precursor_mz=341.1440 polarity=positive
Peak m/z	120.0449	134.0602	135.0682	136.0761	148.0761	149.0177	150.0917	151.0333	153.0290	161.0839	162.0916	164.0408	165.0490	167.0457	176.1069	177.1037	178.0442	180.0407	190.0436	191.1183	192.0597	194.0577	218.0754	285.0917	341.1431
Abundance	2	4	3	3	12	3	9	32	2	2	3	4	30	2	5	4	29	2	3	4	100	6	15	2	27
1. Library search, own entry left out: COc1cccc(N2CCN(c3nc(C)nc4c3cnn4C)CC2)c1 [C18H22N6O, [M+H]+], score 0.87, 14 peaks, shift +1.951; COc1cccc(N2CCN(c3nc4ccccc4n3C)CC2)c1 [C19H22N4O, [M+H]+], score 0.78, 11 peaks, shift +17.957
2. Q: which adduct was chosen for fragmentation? [M+H]+
3. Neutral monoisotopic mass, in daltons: 340.1358
4. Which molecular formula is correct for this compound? C18H20N4OS
5. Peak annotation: 218.0754 C11H12N3S+; 192.0597 C9H10N3S+; 178.0442 C8H8N3S+; 151.0333 C7H7N2S+; 148.0761 C9H10NO+
6. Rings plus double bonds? 11
7. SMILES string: COc1cccc(N2CCN(c3ncnc4c(C)csc34)CC2)c1
8. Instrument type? Bruker timsTOF Pro 2
9. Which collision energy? 40 eV
10. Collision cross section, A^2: 184.2
